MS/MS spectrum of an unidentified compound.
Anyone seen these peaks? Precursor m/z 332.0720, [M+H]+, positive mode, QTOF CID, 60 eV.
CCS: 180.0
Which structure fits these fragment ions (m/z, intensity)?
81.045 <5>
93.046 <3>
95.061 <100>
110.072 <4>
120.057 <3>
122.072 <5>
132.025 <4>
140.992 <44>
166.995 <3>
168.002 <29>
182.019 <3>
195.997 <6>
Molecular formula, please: C15H11ClFN5O
Which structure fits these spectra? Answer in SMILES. Cn1nccc1Cc1noc(-c2[nH]c3ccc(F)cc3c2Cl)n1
